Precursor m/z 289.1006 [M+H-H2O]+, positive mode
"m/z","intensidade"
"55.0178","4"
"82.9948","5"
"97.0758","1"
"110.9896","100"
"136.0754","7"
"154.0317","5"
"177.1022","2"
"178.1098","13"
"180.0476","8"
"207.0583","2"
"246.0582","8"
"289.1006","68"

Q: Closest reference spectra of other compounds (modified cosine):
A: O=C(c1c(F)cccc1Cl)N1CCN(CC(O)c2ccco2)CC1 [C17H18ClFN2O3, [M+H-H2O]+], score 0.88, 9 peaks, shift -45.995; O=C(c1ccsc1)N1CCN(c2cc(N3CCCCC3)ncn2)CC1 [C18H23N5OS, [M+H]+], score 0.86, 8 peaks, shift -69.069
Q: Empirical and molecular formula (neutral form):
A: C15H18N2O3S
Q: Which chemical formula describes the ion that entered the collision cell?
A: C15H17N2O2S+
Q: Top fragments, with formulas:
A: 180.0476 C9H10NOS+; 178.1098 C10H14N2O+; 110.9896 C5H3OS+
Q: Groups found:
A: amide; alcohol; tertiary amine; piperazine; furan; thiophene
Q: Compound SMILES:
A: c1coc(C(O)CN2CCN(C(=O)c3cccs3)CC2)c1
Q: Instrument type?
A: Orbitrap ID-X, MSn scans merged into one pseudo-MS2
Q: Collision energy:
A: stepped or merged NCE 20/30/40/60
